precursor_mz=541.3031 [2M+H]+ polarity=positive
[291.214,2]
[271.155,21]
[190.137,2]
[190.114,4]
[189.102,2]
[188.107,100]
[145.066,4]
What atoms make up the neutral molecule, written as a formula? C15H18N4O
For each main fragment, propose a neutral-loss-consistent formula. 271.155 C15H19N4O+; 188.107 C12H14NO+; 145.066 C10H9O+
Index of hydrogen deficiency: 9
Detected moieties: amide; benzene ring
Structural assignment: Cc1nncn1CCNC(=O)c1cccc(C2CC2)c1
Instrument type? Bruker timsTOF Pro 2
Which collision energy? 40 eV
CCS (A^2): 226.1
